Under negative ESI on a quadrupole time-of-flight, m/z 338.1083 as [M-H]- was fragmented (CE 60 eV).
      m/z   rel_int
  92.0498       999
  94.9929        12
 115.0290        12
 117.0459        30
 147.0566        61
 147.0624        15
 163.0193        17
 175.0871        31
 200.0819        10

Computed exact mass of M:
339.1154
Precursor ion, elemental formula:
C17H16N5OS-
Which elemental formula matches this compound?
C17H17N5OS
What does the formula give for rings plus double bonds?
12
Enter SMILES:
O=C(NC1CC1)c1ccc(NCc2nc(-c3cccs3)n[nH]2)cc1
